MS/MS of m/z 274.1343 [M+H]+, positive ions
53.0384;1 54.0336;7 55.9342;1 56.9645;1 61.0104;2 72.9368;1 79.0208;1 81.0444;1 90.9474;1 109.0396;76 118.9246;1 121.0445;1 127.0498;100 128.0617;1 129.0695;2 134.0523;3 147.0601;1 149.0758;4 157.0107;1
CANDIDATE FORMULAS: C18H15N3 (+1.6 ppm), C10H16F5N3 (+2.1 ppm), C15H16FN3O (-2.6 ppm), C10H19N5O2S (+3.9 ppm); 7 CHNOPSFCl formulas within 5 ppm
FORMULA: C15H16FN3O
FRAGMENTS: 149.0758 C10H10F+; 109.0396 C5H5N2O+; 54.0336 C3H4N+
SMILES: Cn1ccc(C(=O)N2CCCC2c2cccc(F)c2)n1
INSTRUMENT: Orbitrap ID-X
COLLISION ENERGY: NCE 60
